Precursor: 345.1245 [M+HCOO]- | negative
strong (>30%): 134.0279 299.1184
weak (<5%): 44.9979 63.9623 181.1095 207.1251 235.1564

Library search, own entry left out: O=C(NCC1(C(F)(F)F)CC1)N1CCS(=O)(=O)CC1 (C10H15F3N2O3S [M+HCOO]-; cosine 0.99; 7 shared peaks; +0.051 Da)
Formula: C12H20N4O3S
Annotate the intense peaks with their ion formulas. 299.1184 C12H19N4O3S-, 235.1564 C12H19N4O-, 134.0279 C4H8NO2S-, 63.9623 O2S-
Identify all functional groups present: sulfone; urea; pyrazole
Propose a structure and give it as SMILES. CC(C)(C)n1cc(NC(=O)N2CCS(=O)(=O)CC2)cn1
Which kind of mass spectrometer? Orbitrap ID-X
Which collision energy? NCE 20%
